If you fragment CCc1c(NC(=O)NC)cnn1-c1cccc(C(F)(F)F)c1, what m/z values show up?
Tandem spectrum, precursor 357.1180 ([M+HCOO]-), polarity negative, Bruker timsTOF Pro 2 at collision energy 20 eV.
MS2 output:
mass/charge: 311.1125; 254.0906; 227.0788; 280.0708; 198.0412; 284.1004
Rel. Int.: 100; 27; 6; 5; 3; 2
Collision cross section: 192.8
